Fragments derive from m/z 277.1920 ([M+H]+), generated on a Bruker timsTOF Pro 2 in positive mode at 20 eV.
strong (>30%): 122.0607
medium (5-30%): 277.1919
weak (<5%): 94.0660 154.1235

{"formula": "C16H24N2O2", "fragments": "122.0607 C7H8NO+", "rdbe": "6", "name": "N-[(6-methoxypyridin-3-yl)methyl]-8,8-dimethyl-2-oxabicyclo[4.2.0]octan-7-amine", "smiles": "COc1ccc(CNC2C3CCCOC3C2(C)C)cn1"}
